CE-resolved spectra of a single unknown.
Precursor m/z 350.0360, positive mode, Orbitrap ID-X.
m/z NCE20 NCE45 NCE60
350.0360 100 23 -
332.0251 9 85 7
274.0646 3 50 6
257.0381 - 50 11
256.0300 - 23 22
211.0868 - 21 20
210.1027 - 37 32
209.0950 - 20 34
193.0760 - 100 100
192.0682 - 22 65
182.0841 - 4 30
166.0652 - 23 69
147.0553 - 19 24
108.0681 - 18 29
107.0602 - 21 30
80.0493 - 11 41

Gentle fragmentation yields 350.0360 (C15H13ClN3O3S+) as the main ion, while stronger fragmentation makes 193.0760 (C13H9N2+) the main ion.
{"adduct": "[M+H]+", "formula": "C15H12ClN3O3S", "smiles": "c1ccc(NC(=O)CCl)cc1NC1=NS(=O)(=O)c2ccccc21"}
